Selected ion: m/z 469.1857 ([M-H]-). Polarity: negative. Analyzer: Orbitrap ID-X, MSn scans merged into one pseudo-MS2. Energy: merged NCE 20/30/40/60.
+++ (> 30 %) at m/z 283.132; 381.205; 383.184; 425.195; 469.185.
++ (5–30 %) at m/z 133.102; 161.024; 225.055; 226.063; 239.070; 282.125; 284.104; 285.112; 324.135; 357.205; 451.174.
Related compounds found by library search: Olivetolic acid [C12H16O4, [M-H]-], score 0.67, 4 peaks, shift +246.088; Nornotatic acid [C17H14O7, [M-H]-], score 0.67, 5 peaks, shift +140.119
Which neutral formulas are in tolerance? C20H31FN6O2S2 (-0.9 ppm), C11H33F2N10O2PS2 (-1.1 ppm), C12H24F6N10O3 (-1.5 ppm), C26H30O8 (-2.3 ppm); 126 CHNOPSFCl formulas within 5 ppm
Which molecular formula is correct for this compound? C26H30O8
Can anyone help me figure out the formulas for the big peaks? 451.174 C26H27O7-, 425.195 C25H29O6-, 383.184 C23H27O5-, 381.205 C24H29O4-, 285.112 C17H17O4-, 283.132 C18H19O3-, 226.063 C14H10O3-, 225.055 C14H9O3-
Please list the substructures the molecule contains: carboxylic acid, lactone, ketone, phenol, benzene ring
Top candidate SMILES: CCCCCC(=O)Cc1cc(O)cc2c1C(=O)Oc1cc(O)c(C(=O)O)c(CCCCC)c1O2
Identify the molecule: Physodic acid
